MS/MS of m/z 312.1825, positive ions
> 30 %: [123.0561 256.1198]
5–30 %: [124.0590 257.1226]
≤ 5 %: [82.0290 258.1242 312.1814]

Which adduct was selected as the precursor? [M+H]+. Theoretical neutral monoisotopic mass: 311.1746. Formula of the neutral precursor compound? C17H21N5O. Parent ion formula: C17H22N5O+. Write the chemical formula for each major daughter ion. 256.1198 C13H14N5O+, 123.0561 C6H7N2O+. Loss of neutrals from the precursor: C4H8 (butene) to 256.1198. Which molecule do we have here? N-(1-tert-butyl-1H-1,3-benzodiazol-2-yl)-1,5-dimethyl-1H-pyrazole-4-carboxamide. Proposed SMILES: Cc1c(C(=O)Nc2nc3ccccc3n2C(C)(C)C)cnn1C. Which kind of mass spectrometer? Bruker timsTOF Pro 2. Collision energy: stepped 20/40/60 eV. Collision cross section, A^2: 174.8.
